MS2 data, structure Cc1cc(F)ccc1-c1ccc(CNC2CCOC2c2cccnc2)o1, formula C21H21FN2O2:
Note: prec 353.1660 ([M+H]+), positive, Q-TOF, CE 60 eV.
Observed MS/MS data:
ProductMz    RA           annotation
--------------------------------------
92.0500      11           C6H6N+
93.0577      9            C6H7N+
108.0444     5            C6H6NO+
109.0458     7            C7H6F+
110.0608     28
118.0664     5
133.0448     6            C9H6F+
137.0400     9
145.0460     6            C10H6F+
146.0533     100          C10H7F+
159.0607     5            C11H8F+
189.0717     44           C12H10FO+
